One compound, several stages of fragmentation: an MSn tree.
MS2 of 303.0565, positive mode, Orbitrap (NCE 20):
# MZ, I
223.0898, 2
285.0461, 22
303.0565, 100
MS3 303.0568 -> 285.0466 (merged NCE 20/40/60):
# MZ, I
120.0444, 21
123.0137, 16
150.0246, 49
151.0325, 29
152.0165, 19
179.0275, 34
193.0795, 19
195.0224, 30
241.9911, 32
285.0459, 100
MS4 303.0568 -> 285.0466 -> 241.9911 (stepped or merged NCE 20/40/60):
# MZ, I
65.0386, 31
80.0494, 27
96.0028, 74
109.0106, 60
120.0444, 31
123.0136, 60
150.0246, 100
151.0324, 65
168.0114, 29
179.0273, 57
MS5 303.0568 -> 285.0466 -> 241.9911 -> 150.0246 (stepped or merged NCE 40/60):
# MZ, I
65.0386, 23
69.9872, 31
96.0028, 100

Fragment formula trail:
C11H16N2O4PS+ -(H2O)-> C11H14N2O3PS+ -(C3H7)-> C8H7N2O3PS+ -(CHO3P)-> C7H6N2S+
1. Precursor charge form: [M+H]+
2. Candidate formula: C11H15N2O4PS
3. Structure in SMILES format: CC(C)Cc1sc(N)nc1-c1ccc(P(=O)(O)O)o1
